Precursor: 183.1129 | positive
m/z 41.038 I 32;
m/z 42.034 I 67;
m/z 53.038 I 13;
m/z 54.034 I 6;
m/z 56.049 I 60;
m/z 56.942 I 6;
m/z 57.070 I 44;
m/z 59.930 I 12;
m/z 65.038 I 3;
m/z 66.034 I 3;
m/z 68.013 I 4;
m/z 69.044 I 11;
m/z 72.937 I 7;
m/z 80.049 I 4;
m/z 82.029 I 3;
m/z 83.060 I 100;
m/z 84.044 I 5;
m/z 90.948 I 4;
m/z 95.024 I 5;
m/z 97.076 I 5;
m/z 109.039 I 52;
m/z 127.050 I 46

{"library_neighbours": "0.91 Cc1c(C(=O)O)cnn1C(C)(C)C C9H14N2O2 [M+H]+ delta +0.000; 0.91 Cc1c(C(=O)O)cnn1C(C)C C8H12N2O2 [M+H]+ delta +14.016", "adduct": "[M+H]+", "neutral_mass": "182.1055", "formula": "C9H14N2O2", "fragments": "127.050 C5H7N2O2+, 109.039 C5H5N2O+, 83.060 C4H7N2+", "diagnostic_ions": "57.070 = butyl cation", "smiles": "CCC(C)n1ncc(C(=O)O)c1C", "instrument": "Orbitrap ID-X", "collision_energy": "NCE 60%"}
